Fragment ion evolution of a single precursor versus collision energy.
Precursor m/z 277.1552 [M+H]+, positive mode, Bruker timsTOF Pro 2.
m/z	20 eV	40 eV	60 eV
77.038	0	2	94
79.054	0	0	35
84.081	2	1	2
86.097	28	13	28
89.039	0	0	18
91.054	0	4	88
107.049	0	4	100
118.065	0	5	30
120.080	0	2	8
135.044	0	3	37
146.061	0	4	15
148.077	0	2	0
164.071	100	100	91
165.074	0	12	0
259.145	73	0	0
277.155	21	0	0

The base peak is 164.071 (C9H10NO2+) when the collision energy is low and 107.049 (C7H7O+) when it is high.
Major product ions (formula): 259.145 C15H19N2O2+; 164.071 C9H10NO2+; 146.061 C9H8NO+; 118.065 C8H8N+; 107.049 C7H7O+; 91.054 C7H7+; 89.039 C7H5+; 86.097 C5H12N+
From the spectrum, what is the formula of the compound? C15H20N2O3
Deduced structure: COc1cccc(C2(NC(=O)CCNC(C)=O)CC2)c1
Library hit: 3-acetamido-N-[1-(3-methoxyphenyl)cyclopropyl]propanamide
